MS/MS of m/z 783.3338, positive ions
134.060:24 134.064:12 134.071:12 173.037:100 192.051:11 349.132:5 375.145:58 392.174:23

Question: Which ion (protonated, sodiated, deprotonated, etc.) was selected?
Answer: [2M+H]+
Question: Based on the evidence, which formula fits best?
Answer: C21H21N5O3
Question: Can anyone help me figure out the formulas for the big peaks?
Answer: 375.145 C21H19N4O3+, 134.060 C8H8NO+
Question: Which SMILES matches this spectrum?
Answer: C1CN(Cc2ccc(C(N)=O)cc2)CCN1C(=O)c1ccc(-c2ncon2)cc1
Question: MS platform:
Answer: Bruker timsTOF Pro 2
Question: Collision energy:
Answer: 60 eV
Question: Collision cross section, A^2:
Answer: 277.6
